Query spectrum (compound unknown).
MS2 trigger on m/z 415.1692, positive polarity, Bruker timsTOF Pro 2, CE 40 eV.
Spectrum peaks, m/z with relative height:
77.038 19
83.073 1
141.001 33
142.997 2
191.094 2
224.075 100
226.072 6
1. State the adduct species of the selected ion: [M+H]+
2. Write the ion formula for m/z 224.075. C11H14NO2S+
3. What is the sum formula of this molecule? C22H26N2O4S
4. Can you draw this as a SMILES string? COc1ccc2c(c1)CCCN2C(=O)C1CCCCN1S(=O)(=O)c1ccccc1
5. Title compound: 1-[1-(benzenesulfonyl)piperidine-2-carbonyl]-6-methoxy-1,2,3,4-tetrahydroquinoline
